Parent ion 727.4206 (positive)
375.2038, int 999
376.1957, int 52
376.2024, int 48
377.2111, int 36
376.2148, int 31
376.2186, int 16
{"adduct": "[2M+Na]+", "neutral_mass": "352.2151", "formula": "C22H28N2O2", "fragments": "375.2038 C22H28N2NaO2+", "rdbe": "10", "instrument": "Bruker timsTOF Pro 2", "collision_energy": "60 eV", "ccs": "278.2"}
